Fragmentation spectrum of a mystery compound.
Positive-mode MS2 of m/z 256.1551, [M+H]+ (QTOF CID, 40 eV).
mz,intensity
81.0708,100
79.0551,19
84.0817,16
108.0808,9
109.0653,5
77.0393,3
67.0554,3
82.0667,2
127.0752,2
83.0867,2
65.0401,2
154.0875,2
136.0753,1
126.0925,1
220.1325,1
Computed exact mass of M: 255.1471. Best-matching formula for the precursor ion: C13H22NO4+. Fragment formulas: 109.0653 C7H9O+; 108.0808 C7H10N+; 84.0817 C5H10N+; 81.0708 C6H9+; 79.0551 C6H7+; 77.0393 C6H5+. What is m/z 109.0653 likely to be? C7H9O+. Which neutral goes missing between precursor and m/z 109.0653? C6H13NO3. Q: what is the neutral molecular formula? C13H21NO4. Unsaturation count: 4. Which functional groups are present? carboxylic acid, amide, alcohol. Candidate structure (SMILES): O=C(O)C1CCCC(C(=O)NCC2(CO)CC2)C1.
